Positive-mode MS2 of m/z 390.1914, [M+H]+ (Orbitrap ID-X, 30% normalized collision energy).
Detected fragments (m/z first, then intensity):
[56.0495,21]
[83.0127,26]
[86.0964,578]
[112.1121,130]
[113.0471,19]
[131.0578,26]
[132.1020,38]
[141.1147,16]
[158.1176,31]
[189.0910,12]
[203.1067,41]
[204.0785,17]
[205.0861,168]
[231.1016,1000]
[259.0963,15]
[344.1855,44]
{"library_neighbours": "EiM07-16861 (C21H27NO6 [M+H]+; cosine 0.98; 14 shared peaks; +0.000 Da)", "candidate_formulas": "C21H27NO6 (+0.7 ppm), C16H34Cl2FN3S (+1.7 ppm), C14H24F5N5O2 (-2.3 ppm); 36 CHNOPSFCl formulas within 5 ppm", "formula": "C21H27NO6", "precursor_ion": "C21H28NO6+", "fragments": "231.1016 C14H15O3+; 205.0861 C12H13O3+; 86.0964 C5H12N+", "class": "Organic acids and derivatives > Carboxylic acids and derivatives", "smiles": "Cc1c(C)c2ccc(OC(C)C(=O)NC(CC(C)C)C(=O)O)c(C)c2oc1=O"}
